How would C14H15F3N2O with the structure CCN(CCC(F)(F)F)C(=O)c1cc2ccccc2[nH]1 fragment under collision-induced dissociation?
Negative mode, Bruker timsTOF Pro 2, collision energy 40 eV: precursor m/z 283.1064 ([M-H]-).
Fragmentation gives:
strong (>30%): 116.0508
medium (5-30%): 115.0427 187.0875
weak (<5%): 143.0371 194.0484 195.0556
